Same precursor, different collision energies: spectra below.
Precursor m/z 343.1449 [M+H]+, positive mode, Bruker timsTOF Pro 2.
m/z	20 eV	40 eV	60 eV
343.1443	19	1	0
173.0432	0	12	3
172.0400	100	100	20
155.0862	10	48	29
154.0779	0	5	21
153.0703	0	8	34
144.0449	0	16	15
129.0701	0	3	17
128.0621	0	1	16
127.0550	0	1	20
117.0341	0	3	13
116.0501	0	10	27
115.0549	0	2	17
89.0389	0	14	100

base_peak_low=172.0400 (C10H6NO2+); base_peak_high=89.0389 (C7H5+)
formula	C22H18N2O2
name	N-[2-(naphthalen-1-yl)ethyl]-4-(1,3-oxazol-5-yl)benzamide
smiles	O=C(NCCc1cccc2ccccc12)c1ccc(-c2cnco2)cc1
